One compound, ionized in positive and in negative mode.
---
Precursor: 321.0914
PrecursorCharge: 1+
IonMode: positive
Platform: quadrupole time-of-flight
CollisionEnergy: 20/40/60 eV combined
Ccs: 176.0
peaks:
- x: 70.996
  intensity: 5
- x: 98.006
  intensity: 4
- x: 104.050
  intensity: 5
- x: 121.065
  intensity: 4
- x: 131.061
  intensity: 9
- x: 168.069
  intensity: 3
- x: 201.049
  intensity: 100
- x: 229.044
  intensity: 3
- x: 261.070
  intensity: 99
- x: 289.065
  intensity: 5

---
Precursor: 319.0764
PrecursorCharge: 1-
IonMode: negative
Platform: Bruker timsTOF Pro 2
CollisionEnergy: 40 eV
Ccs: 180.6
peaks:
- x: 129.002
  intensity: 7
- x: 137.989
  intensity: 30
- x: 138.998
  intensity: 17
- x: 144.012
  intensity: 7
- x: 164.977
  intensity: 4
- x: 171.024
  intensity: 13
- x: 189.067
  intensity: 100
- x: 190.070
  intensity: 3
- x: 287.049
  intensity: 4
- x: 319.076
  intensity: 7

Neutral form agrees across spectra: 320.0841 from 321.0914 as [M+H]+; 320.0837 from 319.0764 as [M-H]-.
Proposed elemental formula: C15H16N2O4S
What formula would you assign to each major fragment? from the [M+H]+ precursor, 289.065 C14H13N2O3S+; 261.070 C13H13N2O2S+; 201.049 C11H9N2S+; 104.050 C7H6N+; 98.006 C4H4NS+
Assigned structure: C(OC)(C(=O)Nc1nc(CC(=O)OC)cs1)c1ccccc1
